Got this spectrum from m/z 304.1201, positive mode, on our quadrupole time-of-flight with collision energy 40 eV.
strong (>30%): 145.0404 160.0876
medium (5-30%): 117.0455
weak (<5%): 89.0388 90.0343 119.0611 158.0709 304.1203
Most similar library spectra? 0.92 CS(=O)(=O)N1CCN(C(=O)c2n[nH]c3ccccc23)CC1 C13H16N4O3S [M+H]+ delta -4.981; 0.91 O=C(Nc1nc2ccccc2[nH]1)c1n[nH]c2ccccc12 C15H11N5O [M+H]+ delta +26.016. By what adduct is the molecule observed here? [M+H]+. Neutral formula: C17H13N5O. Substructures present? amide; benzene ring; imidazole; pyrazole. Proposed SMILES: O=C(c1n[nH]c2ccccc12)N1CCn2c1nc1ccccc12. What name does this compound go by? 5-(1H-indazole-3-carbonyl)-2,5,7-triazatricyclo[6.4.0.0,2,6]dodeca-1(12),6,8,10-tetraene.
